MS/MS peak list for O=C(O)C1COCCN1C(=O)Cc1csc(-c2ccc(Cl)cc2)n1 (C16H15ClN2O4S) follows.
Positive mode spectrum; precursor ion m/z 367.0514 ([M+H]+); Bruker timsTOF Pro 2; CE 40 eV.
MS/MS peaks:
70.996 ... 2
86.061 ... 15 <C4H8NO+>
132.066 ... 5 <C5H10NO3+>
138.011 ... 3
207.999 ... 100 <C10H7ClNS+>
235.994 ... 11 <C11H7ClNOS+>
Ion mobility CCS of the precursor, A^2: 184.8
